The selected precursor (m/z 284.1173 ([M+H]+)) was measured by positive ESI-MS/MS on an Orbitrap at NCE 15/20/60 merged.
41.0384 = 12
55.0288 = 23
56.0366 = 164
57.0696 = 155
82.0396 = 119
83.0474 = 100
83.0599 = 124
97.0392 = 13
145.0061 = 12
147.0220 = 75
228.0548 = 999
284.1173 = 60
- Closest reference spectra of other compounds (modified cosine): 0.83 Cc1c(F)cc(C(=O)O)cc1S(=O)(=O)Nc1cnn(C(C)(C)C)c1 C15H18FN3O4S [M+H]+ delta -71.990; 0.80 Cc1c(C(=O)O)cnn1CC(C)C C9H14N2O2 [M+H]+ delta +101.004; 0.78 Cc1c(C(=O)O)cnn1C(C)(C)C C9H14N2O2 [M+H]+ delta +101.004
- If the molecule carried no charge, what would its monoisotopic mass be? 283.1103
- Candidate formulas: C11H17N5O2S (-1.0 ppm), C9H19FN3O4P (+1.1 ppm), C10H21NO6S (+3.8 ppm); 12 CHNOPSFCl formulas within 5 ppm
- Composition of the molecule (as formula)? C11H17N5O2S
- Precursor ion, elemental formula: C11H18N5O2S+
- Losses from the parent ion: C4H8 (butene) to 228.0548
- Index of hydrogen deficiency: 6
- Structure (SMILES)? Cn1nccc1S(=O)(=O)Nc1cnn(C(C)(C)C)c1
